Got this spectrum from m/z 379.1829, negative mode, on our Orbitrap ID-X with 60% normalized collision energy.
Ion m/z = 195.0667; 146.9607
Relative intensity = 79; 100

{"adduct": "[M+Cl]-", "neutral_mass": "344.2134", "candidate_formulas": "C17H32N2O3S (+0.4 ppm), C25H28O (-1.5 ppm), C14H30F2N2O5 (+3.5 ppm), C19H33ClO3 (+4.9 ppm); 12 CHNOPSFCl formulas within 5 ppm", "formula": "C17H32N2O3S", "smiles": "CC1CCCCC1CCNC(=O)NC1CCCC(S(C)(=O)=O)C1"}
